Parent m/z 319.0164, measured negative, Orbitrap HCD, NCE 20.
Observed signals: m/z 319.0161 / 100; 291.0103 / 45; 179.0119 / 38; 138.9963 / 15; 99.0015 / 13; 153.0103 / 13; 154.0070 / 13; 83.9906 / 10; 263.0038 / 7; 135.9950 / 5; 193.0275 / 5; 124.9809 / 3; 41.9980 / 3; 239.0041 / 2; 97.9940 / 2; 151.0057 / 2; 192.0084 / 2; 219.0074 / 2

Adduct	[M-H]-
Formula	C12H9ClN6OS
Smiles	O=C(Cn1nnnc1-c1ccc(Cl)cc1)Nc1nccs1
